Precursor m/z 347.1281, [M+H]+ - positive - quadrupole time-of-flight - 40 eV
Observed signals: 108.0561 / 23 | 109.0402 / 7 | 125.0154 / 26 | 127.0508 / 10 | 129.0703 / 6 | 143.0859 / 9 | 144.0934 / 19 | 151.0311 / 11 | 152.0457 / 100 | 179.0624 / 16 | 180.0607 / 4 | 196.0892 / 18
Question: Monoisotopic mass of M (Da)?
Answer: 346.1197
Question: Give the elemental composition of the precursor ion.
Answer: C17H20ClN4O2+
Question: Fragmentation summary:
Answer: 152.0457 C6H6N3O2+, 125.0154 C7H6Cl+, 108.0561 C5H6N3+
Question: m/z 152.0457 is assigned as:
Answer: C6H6N3O2+
Question: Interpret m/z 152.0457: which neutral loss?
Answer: C11H14ClN
Question: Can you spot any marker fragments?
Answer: 125.0154 = chlorobenzyl
Question: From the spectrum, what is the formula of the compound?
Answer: C17H19ClN4O2
Question: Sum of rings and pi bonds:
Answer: 10
Question: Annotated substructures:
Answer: methoxy; urea; benzene ring; piperidine; pyrimidine; aryl chloride
Question: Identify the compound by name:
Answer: 4-(4-chlorophenyl)-N-(2-methoxypyrimidin-4-yl)piperidine-1-carboxamide
Question: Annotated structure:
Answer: COc1nccc(NC(=O)N2CCC(c3ccc(Cl)cc3)CC2)n1
